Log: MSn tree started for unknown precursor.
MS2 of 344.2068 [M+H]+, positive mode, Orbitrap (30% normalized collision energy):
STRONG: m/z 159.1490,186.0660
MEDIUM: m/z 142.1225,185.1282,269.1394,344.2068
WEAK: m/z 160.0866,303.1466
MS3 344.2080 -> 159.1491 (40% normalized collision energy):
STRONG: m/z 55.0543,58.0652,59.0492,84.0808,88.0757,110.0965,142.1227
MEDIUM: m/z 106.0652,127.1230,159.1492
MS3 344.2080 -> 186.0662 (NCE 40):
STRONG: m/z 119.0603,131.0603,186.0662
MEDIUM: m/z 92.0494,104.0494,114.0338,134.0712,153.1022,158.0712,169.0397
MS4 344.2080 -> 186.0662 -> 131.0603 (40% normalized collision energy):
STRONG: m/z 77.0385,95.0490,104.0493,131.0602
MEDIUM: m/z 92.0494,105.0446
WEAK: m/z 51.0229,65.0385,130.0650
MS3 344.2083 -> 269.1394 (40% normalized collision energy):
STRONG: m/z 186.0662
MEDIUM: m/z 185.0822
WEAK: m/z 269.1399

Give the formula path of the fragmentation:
C18H26N5O2+ -(C10H7N3O)-> C8H19N2O+
C18H26N5O2+ -(C8H18N2O)-> C10H8N3O+ -(C2HNO)-> C8H7N2+
C18H26N5O2+ -(C3H9NO)-> C15H17N4O+
1. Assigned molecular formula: C18H25N5O2
2. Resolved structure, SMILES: O(C)CCN1CCC(NC(=O)c2cnn(-c3ccccc3)c2N)CC1
